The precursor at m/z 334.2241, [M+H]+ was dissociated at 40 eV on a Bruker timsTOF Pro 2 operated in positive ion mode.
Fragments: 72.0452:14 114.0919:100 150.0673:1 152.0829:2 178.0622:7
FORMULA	C17H27N5O2
GROUPS	amide, urea, piperidine, pyrrolidine, pyrazole
SMILES	CN(C)C(=O)CCCn1ccc(NC(=O)N2CC3C(C2)C3(C)C)n1
